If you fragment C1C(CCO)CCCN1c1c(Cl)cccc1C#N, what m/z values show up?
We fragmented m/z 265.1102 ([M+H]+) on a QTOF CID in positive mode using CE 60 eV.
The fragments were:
75.023:39,102.034:100,111.000:46,137.003:29,138.012:83,163.007:30,165.023:39,167.073:54
Ion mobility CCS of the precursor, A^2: 156.0
